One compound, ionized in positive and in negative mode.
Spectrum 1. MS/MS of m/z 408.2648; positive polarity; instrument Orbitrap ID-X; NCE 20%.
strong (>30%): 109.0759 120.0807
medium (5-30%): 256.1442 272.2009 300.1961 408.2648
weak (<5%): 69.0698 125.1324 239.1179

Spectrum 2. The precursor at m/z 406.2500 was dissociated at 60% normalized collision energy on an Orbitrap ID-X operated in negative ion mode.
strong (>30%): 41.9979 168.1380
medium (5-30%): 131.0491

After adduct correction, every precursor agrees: 407.2575 from 408.2648 as [M+H]+, 407.2573 from 406.2500 as [M-H]-.
Assigned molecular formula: C25H33N3O2
Top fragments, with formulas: from the [M-H]- precursor, 41.9979 CNO-
Report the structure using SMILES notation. CC(C)C1CCC(C(=O)NC(Cc2ccccc2)C(=O)NCc2cccnc2)CC1
